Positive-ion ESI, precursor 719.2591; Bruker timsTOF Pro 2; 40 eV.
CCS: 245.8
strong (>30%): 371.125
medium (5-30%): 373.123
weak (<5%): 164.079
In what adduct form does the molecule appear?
[2M+Na]+
Write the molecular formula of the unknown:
C17H21ClN4O2
Substructure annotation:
urea; benzene ring; piperazine; aryl chloride
Deduced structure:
O=C(NC1CC(c2ccc(Cl)cc2)C1)N1CCN2C(=O)NCC2C1
